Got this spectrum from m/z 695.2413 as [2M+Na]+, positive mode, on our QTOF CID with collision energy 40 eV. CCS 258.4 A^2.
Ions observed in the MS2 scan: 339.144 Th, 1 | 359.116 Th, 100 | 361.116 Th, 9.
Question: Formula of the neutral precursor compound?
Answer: C15H20N4O3S
